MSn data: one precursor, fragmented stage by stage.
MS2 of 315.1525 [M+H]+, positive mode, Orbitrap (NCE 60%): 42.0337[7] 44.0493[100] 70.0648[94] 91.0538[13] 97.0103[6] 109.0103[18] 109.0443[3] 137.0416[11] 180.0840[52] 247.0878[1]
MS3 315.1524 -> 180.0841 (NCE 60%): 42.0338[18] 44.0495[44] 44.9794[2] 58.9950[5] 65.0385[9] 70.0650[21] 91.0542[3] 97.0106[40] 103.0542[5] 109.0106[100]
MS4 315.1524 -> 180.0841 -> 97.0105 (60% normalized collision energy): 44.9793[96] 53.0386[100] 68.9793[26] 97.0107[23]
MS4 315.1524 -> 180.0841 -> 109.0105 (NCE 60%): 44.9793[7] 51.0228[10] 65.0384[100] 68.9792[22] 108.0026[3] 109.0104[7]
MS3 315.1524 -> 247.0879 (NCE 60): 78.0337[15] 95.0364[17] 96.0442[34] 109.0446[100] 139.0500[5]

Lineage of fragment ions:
C18H23N2OS+ -(C8H9NO)-> C10H14NS+ -(C5H9N)-> C5H5S+
C18H23N2OS+ -(C8H9NO)-> C10H14NS+ -(C4H9N)-> C6H5S+
- Molecular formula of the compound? C18H22N2OS
- Annotated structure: O=C(CN1CCC(c2cccs2)CC1)NCc1ccccc1
